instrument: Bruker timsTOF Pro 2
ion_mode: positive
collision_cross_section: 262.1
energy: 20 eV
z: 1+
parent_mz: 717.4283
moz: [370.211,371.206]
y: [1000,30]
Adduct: [2M+Na]+
Neutral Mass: 347.2209
Formula: C19H29N3O3
